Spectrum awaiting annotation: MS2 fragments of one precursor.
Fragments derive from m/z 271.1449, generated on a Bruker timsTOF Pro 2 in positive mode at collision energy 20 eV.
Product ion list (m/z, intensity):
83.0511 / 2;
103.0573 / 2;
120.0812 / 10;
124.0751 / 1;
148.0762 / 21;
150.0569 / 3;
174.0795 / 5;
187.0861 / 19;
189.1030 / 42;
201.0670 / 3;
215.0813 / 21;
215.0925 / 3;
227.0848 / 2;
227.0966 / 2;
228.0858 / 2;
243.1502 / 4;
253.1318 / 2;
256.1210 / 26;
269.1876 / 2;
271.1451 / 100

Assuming [M+H-H2O]+, subtracting the adduct gives 271.1449 + 17.0033 = 288.1482 Da for the neutral.
For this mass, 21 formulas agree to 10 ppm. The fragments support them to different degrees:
C16H20N2O3 +2.8 ppm, 93%
C10H21N6O2P +6.3 ppm, 92%
C9H17FN8O2 +8.1 ppm, 90%
m/z 150.0569 unexplained by C10H21N6O2P; explained by C16H20N2O3 as C8H8NO2+.
best_formula=C16H20N2O3 ppm_error=+2.8 rdbe=8
Annotated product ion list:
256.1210 C15H16N2O2+, loss of a methyl radical (CH3)
215.0813 C12H11N2O2+, loss of C4H8
189.1030 C11H13N2O+, loss of C5H6O
187.0861 C11H11N2O+, loss of C5H8O
174.0795 C10H10N2O+, loss of C6H9O
148.0762 C9H10NO+, loss of C7H9NO
120.0812 C8H10N+, loss of C8H9NO2
Substructure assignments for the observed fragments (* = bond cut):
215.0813 *c1cc(C(=O)Nc2ccc(C)cc2C)no1
148.0762 *C(=O)Nc1ccc(C)cc1C
120.0812 *Nc1ccc(C)cc1C
Taken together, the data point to Cc1ccc(NC(=O)c2cc(CCC(C)O)on2)c(C)c1 (C16H20N2O3).
